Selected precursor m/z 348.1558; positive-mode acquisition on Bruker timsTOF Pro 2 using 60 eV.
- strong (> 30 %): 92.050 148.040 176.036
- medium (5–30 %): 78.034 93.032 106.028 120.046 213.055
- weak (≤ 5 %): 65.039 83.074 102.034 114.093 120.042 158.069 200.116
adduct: [M+H]+
formula: C17H21N3O5
precursor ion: C17H22N3O5+
fragments: 176.036 C9H6NO3+, 148.040 C8H6NO2+, 120.046 C7H6NO+, 114.093 C6H12NO+, 102.034 C7H4N+, 92.050 C6H6N+, 78.034 C5H4N+, 65.039 C5H5+
smiles: O=C(c1ccc2c(c1)OCC(=O)N2)N1CCCC1(COC)C(=O)NC
